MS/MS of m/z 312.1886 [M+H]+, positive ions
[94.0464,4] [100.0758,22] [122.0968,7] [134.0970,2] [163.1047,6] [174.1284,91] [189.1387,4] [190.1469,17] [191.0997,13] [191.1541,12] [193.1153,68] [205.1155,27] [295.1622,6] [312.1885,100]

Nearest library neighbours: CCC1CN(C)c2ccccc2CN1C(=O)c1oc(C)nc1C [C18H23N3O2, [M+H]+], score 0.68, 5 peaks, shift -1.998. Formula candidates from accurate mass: C16H23F2N3O (+1.3 ppm), C16H26FN3S (-5.9 ppm), C10H26ClN7O2 (-7.5 ppm); 18 CHNOPSFCl formulas within 10 ppm. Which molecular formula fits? C16H23F2N3O. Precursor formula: C16H24F2N3O+. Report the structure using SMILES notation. CCC1CN(C)c2ccccc2CN1C(=O)C(N)CC(F)F. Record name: 2-amino-1-(3-ethyl-1-methyl-2,3,4,5-tetrahydro-1H-1,4-benzodiazepin-4-yl)-4,4-difluorobutan-1-one. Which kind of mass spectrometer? Bruker timsTOF Pro 2. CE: 20 eV. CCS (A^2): 167.4.
